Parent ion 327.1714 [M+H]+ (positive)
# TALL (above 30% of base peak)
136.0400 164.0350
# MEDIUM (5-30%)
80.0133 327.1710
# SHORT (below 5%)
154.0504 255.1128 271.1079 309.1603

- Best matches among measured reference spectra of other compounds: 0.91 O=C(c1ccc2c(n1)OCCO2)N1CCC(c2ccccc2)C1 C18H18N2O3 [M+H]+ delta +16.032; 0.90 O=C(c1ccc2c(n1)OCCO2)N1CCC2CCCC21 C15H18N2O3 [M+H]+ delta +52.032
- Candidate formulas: C12H22N8OS (+1.2 ppm), C18H27ClO3 (-2.3 ppm), C19H22N2O3 (+3.3 ppm), C13H24F2N2O5 (-3.7 ppm); 39 CHNOPSFCl formulas within 10 ppm
- Which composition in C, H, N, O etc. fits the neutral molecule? C19H22N2O3
- Note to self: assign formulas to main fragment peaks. 164.0350 C8H6NO3+; 136.0400 C7H6NO2+; 80.0133 C4H2NO+
- Total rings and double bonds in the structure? 10
- Structure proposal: Cc1ccc(N(CC(C)C)C(=O)c2ccc3c(n2)OCCO3)cc1
- What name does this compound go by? N-(4-methylphenyl)-N-(2-methylpropyl)-2H,3H-[1,4]dioxino[2,3-b]pyridine-6-carboxamide
- MS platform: Bruker timsTOF Pro 2
- Collision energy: stepped 20/40/60 eV
- CCS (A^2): 179.4
